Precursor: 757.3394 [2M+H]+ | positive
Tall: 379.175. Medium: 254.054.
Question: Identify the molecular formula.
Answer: C19H21F3N4O
Question: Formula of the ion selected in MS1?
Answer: C38H43F6N8O2+
Question: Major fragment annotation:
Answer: 254.054 C11H7F3N3O+
Question: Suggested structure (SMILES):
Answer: Cc1c(C(=O)N2CC3(CCC3)CC2C)cnn1-c1ccc(C(F)(F)F)cn1
Question: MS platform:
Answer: Bruker timsTOF Pro 2
Question: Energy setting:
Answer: 20/40/60 eV combined
Question: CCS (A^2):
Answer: 274.6
